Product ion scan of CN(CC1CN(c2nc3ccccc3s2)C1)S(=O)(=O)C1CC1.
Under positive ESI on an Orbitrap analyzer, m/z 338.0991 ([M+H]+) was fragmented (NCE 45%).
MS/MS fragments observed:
41.039   0.03 "C3H5+"; 44.050   0.02 "C2H6N+"; 70.065   0.03 "C4H8N+"; 84.081   0.03 "C5H10N+"; 105.000   0.02 "C3H5O2S+"; 136.022   0.05 "C7H6NS+"; 148.043   0.13 "C5H10NO2S+"; 163.032   0.99 "C8H7N2S+"; 174.037   0.12 "C10H8NS+"; 175.032   0.06 "C9H7N2S+"; 175.046   0.04 "C10H9NS+"; 189.048   1.00 "C10H9N2S+"; 190.056   0.15 "C10H10N2S+"; 203.064   0.06 "C11H11N2S+"; 204.071   0.02 "C11H12N2S+"; 338.099   0.08 "C15H20N3O2S2+"
